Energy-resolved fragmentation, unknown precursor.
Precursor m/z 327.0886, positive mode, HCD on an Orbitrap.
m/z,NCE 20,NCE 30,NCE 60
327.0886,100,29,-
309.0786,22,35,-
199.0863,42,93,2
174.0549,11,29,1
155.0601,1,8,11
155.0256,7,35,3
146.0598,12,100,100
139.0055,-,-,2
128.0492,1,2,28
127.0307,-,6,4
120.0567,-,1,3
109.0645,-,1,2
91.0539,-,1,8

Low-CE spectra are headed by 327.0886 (C18H16ClN2O2+); high-CE spectra are headed by 146.0598 (C9H8NO+).
Adduct: [M+H]+
Fragments: 309.0786 C18H14ClN2O+, 199.0863 C12H11N2O+, 155.0601 C10H7N2+, 155.0256 C8H8ClO+, 146.0598 C9H8NO+, 128.0492 C9H6N+
Formula: C18H15ClN2O2
Smiles: c1(C(=O)NCCOc2ccc(Cl)cc2)ccc2ccccc2n1
Name: N-[2-(4-chlorophenoxy)ethyl]-2-quinolinecarboxamide
